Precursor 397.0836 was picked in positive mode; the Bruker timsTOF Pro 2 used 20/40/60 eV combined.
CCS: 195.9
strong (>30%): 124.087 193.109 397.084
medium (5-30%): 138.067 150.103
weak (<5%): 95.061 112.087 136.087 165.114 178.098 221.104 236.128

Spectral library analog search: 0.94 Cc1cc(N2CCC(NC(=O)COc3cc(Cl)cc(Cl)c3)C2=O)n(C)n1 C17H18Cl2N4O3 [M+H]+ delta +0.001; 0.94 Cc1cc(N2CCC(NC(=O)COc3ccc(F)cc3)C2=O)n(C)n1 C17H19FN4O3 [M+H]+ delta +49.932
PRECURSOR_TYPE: [M+H]+
Which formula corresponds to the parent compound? C17H18Cl2N4O3
Determine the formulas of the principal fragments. 193.109 C9H13N4O+; 150.103 C8H12N3+; 124.087 C6H10N3+
What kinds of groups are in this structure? amide, lactam, benzene ring, pyrazole, aryl chloride
Output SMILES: O=C(COc1ccc(Cl)c(Cl)c1)NC1CCN(c2cc(C)nn2C)C1=O
